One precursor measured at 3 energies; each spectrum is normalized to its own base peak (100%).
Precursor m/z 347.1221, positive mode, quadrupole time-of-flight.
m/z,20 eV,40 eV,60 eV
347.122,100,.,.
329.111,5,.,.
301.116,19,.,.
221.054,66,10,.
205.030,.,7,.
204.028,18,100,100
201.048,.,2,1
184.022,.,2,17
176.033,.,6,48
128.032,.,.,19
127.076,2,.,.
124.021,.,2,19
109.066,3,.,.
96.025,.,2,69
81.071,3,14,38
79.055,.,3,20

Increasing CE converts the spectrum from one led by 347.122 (C15H18F3N2O4+) to one led by 204.028 (C8H5F3NO2+).
Adduct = [M+H]+
Formula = C15H17F3N2O4
Smiles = O=C(NC1CCC(C(=O)O)CC1)c1cccnc1OCC(F)(F)F
Name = 4-[2-(2,2,2-trifluoroethoxy)pyridine-3-amido]cyclohexane-1-carboxylic acid
